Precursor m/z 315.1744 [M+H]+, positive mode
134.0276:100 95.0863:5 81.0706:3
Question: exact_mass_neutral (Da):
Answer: 314.1664
Question: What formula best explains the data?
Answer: C15H26N2O3S
Question: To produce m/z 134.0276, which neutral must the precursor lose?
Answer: C11H19NO
Question: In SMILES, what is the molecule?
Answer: O=C(CN1CCCS1(=O)=O)N1CCCC1C1CCCCC1
Question: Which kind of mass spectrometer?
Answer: Bruker timsTOF Pro 2
Question: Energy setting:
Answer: 40 eV
Question: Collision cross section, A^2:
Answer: 173.4
